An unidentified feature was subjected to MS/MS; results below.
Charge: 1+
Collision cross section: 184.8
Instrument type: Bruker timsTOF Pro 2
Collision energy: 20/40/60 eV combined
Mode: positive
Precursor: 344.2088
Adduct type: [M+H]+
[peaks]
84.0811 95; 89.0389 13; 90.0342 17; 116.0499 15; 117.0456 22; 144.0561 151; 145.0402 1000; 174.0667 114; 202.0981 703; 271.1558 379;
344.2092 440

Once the [M+H]+ adduct is accounted for, M = 344.2088 - 1.0073 = 343.2015 Da.
Formula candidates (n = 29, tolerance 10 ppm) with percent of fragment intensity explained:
C10H27ClFN9O +1.2 ppm, 91%
C18H25N5O2 +2.0 ppm, 100%
C13H26ClN9 +4.5 ppm, 93%
The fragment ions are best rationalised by C18H25N5O2 (delta +2.0 ppm, RDBE 9).
Consistent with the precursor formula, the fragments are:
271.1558 C15H19N4O+, loss of C3H7NO
202.0981 C11H12N3O+, loss of C7H14N2O
174.0667 C9H8N3O+, loss of C9H18N2O
145.0402 C8H5N2O+, loss of C10H21N3O
144.0561 C8H6N3+, loss of C10H20N2O2
84.0811 C5H10N+, loss of C13H16N4O2
The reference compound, CN(C)C(=O)C1CCCN1CCCNC(=O)c1n[nH]c2ccccc12, has the formula C18H25N5O2.
